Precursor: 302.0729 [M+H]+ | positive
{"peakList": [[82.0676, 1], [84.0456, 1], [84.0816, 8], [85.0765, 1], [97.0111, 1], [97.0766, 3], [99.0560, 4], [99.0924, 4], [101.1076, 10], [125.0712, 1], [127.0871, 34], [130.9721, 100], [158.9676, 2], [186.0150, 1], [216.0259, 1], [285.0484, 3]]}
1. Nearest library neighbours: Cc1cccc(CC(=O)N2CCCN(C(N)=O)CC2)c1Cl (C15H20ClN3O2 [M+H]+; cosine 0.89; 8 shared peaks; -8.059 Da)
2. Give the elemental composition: C12H16ClN3O2S
3. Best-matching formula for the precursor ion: C12H17ClN3O2S+
4. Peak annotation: 285.0484 C12H14ClN2O2S+; 130.9721 C5H4ClS+; 127.0871 C6H11N2O+; 101.1076 C5H13N2+; 99.0924 C5H11N2+; 99.0560 C4H7N2O+; 84.0816 C5H10N+
5. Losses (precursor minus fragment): H3N (ammonia) to 285.0484
6. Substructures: amide, urea, thiophene, aryl chloride
7. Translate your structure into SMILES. NC(=O)N1CCCN(C(=O)Cc2ccc(Cl)s2)CC1
8. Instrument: Bruker timsTOF Pro 2
9. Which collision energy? 40 eV
10. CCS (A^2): 159.5
